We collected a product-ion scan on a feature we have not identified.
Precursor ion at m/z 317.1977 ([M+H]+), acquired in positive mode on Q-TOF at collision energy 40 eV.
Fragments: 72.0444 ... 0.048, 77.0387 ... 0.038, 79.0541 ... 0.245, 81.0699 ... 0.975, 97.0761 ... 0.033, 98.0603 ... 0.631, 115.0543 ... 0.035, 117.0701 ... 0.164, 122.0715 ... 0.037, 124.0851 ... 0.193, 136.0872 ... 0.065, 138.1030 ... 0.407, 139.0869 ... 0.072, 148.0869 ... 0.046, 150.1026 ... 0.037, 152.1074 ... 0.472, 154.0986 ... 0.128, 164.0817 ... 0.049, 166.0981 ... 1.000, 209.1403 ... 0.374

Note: [M+H]+ assumed; M = 317.1977 - 1.0073 = 316.1904 Da.
18 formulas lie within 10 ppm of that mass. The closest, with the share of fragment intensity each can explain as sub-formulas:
C17H24N4O2 +1.6 ppm, 96%
C14H25FN4O3 -2.0 ppm, 90%
C10H21FN10O +6.5 ppm, 95%
Result: C17H24N4O2 (+1.6 ppm, RDBE 8). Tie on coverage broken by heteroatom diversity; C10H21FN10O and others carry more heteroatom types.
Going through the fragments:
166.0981 C8H12N3O+, loss of C9H13NO
152.1074 C9H14NO+, loss of C8H11N3O
138.1030 C7H12N3+, loss of C10H13NO2
98.0603 C5H8NO+, loss of C12H17N3O
81.0699 C6H9+, loss of C11H16N4O2
Note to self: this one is CN(C)c1nccc(C2CN(C(=O)C3CC=CCC3)CCO2)n1, C17H24N4O2.
